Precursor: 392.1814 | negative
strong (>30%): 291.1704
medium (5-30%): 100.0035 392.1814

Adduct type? [M-H]-
Possible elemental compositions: C28H24FN (-1.5 ppm), C19H27N3O6 (-3.3 ppm), C22H29ClFNO2 (+4.0 ppm), C18H33FNO3PS (-4.1 ppm); 41 CHNOPSFCl formulas within 5 ppm
MolecularFormula: C19H27N3O6
Chemical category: Carboxylic acids and derivatives / Amino acids, peptides, and analogues
Elucidated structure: O=C(O)CNC(=O)C1C(=O)N(C2CCCCC2)C(=O)N(C2CCCCC2)C1=O
Name: Daprodustat
Instrument: Orbitrap ID-X
Which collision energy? NCE 20
